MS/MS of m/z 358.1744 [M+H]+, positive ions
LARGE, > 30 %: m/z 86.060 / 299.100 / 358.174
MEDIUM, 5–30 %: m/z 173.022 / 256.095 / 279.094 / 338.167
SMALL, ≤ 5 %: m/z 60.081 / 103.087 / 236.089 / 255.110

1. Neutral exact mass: 357.1664
2. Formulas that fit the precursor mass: C17H22F3N3O2 (+2.0 ppm), C17H25F2N3OS (-4.2 ppm), C20H21F2N3O (+5.2 ppm), C12H23N9O2S (-6.8 ppm), C22H22F3N (-9.3 ppm); 55 CHNOPSFCl formulas within 10 ppm
3. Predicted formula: C17H22F3N3O2
4. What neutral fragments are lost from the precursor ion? FH (hydrogen fluoride) to 338.167
5. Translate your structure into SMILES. CCN(C)C(=O)NC1CCN(C(=O)c2ccccc2C(F)(F)F)CC1
6. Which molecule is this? 3-ethyl-3-methyl-1-{1-[2-(trifluoromethyl)benzoyl]piperidin-4-yl}urea
7. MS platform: Bruker timsTOF Pro 2
8. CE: 20 eV
9. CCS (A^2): 173.8
